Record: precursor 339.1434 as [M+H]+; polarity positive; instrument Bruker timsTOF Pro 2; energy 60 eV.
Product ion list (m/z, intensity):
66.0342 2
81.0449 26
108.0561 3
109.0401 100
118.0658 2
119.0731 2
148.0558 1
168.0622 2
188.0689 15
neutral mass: 338.1354
fragments: 188.0689 C9H9F3N+; 109.0401 C5H5N2O+; 81.0449 C4H5N2+
formula: C16H17F3N4O
rdbe: 9
smiles: Cc1ncc(C(=O)N2CCN(c3cccc(C(F)(F)F)c3)CC2)[nH]1
name: 1-(2-methyl-1H-imidazole-4-carbonyl)-4-[3-(trifluoromethyl)phenyl]piperazine
